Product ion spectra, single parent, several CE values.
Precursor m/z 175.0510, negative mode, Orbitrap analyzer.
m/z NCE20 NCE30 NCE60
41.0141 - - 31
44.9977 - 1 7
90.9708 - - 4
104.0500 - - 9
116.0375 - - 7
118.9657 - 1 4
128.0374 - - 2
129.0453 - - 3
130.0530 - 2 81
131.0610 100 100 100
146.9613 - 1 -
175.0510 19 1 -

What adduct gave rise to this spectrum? [M-H]-. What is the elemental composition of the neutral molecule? C9H8N2O2. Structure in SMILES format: Cc1cc(C(=O)O)c2[nH]ncc2c1. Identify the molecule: 5-methyl-1H-indazole-7-carboxylic acid.
